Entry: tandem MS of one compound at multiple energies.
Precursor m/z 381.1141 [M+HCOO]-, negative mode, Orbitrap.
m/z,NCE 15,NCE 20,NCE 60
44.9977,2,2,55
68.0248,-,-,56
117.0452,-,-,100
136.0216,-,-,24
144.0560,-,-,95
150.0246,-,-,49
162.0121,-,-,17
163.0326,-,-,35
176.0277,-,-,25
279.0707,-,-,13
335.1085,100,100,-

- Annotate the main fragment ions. 335.1085 C17H15N6S-; 176.0277 C8H6N3S-; 163.0326 C8H7N2S-; 162.0121 C7H4N3S-; 150.0246 C7H6N2S-; 68.0248 C2H2N3-
- Neutral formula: C17H16N6S
- SMILES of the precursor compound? CCc1cc2c(NCc3ccc(-n4cncn4)cc3)ncnc2s1
